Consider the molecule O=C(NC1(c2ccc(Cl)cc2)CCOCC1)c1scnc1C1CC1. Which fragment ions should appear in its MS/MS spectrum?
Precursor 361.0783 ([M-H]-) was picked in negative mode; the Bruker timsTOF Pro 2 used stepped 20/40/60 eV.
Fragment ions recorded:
361.0784 (100) (C18H18ClN2O2S-)
97.0119 (85)
124.0224 (52) (C6H6NS-)
96.0042 (9) (C5H4S-)
Collision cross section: 186.5
